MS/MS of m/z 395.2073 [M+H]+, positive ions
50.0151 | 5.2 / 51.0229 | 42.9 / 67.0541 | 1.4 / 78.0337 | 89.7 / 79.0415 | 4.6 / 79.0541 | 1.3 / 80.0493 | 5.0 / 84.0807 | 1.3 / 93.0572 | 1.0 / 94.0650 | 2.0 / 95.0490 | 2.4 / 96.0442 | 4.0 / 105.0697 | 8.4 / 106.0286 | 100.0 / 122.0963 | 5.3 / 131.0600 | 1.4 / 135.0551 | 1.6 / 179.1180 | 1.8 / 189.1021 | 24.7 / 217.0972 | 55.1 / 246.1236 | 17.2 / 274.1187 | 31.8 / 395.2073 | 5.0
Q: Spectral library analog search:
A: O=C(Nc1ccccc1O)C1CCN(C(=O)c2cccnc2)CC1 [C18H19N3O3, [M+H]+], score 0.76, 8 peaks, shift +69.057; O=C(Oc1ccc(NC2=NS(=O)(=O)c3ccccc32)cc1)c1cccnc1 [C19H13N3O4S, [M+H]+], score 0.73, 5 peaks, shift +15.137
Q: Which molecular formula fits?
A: C22H26N4O3
Q: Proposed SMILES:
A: N(CCc1ccccc1)C(=O)CNC(=O)C1CCCN(C(=O)c2ccncc2)C1
Q: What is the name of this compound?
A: N-(2-phenylethyl)-2-{[1-(pyridine-4-carbonyl)piperidin-3-yl]formamido}acetamide
Q: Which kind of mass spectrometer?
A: Orbitrap ID-X, MSn scans merged into one pseudo-MS2
Q: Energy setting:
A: NCE 20/30/40/60 merged
